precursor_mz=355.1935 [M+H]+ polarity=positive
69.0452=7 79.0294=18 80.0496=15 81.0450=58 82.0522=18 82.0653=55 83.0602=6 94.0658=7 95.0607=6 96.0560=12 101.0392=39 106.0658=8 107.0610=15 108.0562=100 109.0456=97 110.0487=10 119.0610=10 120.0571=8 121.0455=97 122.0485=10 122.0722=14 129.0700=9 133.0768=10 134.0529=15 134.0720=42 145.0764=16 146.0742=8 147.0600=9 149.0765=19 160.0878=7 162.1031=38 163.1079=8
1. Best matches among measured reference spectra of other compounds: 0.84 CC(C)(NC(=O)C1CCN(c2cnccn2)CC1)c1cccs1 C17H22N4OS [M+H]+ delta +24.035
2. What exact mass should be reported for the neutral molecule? 354.1856
3. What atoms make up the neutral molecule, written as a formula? C20H23FN4O
4. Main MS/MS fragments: 121.0455 C8H6F+, 109.0456 C7H6F+, 81.0450 C4H5N2+
5. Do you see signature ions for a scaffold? 109.0456 = fluorobenzyl
6. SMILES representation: O=C(NCC1(c2ccc(F)cc2)CC1)C1CCN(c2cnccn2)CC1
7. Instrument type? Bruker timsTOF Pro 2
8. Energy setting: 60 eV
9. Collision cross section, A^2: 177.2
